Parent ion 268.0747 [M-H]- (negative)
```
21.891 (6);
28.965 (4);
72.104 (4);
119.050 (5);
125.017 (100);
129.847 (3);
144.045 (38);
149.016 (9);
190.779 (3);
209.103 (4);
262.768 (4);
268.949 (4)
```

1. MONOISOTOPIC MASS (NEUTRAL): 269.0819
2. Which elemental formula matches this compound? C13H16ClNO3
3. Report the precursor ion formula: C13H15ClNO3-
4. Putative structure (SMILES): O=C(c1ccc(Cl)c(C)c1)N(CCC)CC(=O)O
5. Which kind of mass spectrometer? Bruker timsTOF Pro 2
6. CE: 60 eV
7. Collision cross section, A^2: 233.8
